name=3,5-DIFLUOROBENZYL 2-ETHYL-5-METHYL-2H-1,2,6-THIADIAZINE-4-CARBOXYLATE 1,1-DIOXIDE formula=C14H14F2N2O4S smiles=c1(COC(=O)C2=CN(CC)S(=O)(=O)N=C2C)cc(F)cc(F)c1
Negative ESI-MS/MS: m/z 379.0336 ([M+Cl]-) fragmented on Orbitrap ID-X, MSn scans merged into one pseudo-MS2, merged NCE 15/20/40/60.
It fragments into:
61.988 / 601; 63.962 / 93 <O2S->; 68.051 / 38 <C4H6N->; 94.054 / 41; 109.077 / 57 <C6H9N2->; 144.000 / 49 <C4H4N2O2S->; 145.008 / 50 <C4H5N2O2S->; 146.961 / 119;
173.039 / 999 <C6H9N2O2S->; 174.955 / 128; 217.028 / 285; 343.056 / 125 <C14H13F2N2O4S->
